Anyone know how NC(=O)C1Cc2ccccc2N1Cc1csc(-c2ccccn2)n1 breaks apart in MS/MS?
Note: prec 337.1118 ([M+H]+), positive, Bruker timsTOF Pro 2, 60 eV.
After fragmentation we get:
major [30-100%]: m/z 70.9955 105.0451 175.0328 [C9H7N2S+]
moderate [5-30%]: m/z 78.0342 [C5H4N+] 118.0655 [C8H8N+] 131.0610 [C8H7N2+]
minor [0-5%]: m/z 130.0657 [C9H8N+]
